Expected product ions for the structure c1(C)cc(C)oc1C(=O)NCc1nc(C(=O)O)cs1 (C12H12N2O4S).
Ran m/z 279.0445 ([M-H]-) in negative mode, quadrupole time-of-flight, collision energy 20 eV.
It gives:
113.015:2%, 113.018:10%, 162.055:20%, 235.053:100%
CCS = 172.7
